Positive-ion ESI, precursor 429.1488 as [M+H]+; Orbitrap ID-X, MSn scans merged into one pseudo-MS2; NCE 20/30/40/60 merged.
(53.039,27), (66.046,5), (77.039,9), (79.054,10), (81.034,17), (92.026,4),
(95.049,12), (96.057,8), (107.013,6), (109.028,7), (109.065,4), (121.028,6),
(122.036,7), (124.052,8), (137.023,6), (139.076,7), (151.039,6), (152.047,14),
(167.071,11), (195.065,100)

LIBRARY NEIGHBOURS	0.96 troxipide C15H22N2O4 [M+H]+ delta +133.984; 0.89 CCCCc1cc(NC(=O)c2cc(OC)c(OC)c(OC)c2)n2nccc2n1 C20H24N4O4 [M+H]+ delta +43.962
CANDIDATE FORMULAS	C20H18F2N6O3 (+1.6 ppm), C22H24N2O5S (+2.2 ppm), C10H25ClF3N8O3P (-2.9 ppm), C14H20F4N6O5 (-3.8 ppm), C18H15F3N10 (-4.2 ppm); 115 CHNOPSFCl formulas within 5 ppm
FORMULA	C22H24N2O5S
PRECURSOR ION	C22H25N2O5S+
SMILES	c1cccc(-c2csc(N(CCOC)C(=O)c3cc(OC)c(OC)c(OC)c3)n2)c1
NAME	Eact
